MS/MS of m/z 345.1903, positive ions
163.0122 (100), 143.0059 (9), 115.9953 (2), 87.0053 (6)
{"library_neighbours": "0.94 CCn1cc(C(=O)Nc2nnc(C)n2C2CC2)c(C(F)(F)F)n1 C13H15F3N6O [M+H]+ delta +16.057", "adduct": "[M+H]+", "formula": "C16H23F3N4O", "fragments": "163.0122 C5H2F3N2O+; 143.0059 C5HF2N2O+", "smiles": "CC(C)n1ncc(C(=O)N2CCCN3CCCC3C2)c1C(F)(F)F", "instrument": "Bruker timsTOF Pro 2", "collision_energy": "60 eV", "ccs": "177.5"}
